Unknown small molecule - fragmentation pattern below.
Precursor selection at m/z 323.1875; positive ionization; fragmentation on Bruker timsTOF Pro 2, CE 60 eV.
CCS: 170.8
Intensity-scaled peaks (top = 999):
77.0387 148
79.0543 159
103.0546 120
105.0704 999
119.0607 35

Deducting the [M+H]+ adduct from the precursor gives 323.1875 - 1.0073 = 322.1802 Da.
Taking C19H22N4O from the 24 candidates at 10 ppm (+2.7 ppm error, RDBE 11).
Top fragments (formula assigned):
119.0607 C7H7N2+, loss of C12H16N2O
105.0704 C8H9+, loss of C11H14N4O
103.0546 C8H7+, loss of C11H16N4O
79.0543 C6H7+, loss of C13H16N4O
77.0387 C6H5+, loss of C13H18N4O; phenyl
Product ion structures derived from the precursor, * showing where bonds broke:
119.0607 *n1cnc2ccccc21
105.0704 *Cc1ccccc1C
103.0546 *Cc1ccccc1C
79.0543 *c1ccccc1*
Correct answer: c1cccc(C)c1CNC(=O)NCCCn1cnc2ccccc21 with formula C19H22N4O
